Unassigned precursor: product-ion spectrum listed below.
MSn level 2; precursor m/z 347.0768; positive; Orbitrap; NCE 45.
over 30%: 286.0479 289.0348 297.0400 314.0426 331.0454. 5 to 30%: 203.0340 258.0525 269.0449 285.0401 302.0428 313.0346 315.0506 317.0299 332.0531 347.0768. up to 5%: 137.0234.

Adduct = [M+H]+
Formula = C17H14O8
Class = Phenylpropanoids and polyketides > Flavonoids > O-methylated flavonoids
Name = Axillarin
Smiles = COc1c(O)cc2oc(-c3ccc(O)c(O)c3)c(OC)c(=O)c2c1O
Reported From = Artemisia annua, Iva hayesiana and 57 more
